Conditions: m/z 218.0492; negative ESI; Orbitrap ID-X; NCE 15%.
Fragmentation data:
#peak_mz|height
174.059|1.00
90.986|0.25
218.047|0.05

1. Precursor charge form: [M-H]-
2. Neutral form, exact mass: 219.0565
3. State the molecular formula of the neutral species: C8H13NO4S
4. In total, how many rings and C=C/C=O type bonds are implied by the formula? 3
5. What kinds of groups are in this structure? carboxylic acid, sulfonamide, pyrrolidine
6. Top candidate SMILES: CC12CCCN1S(=O)(=O)C(C(=O)O)C2
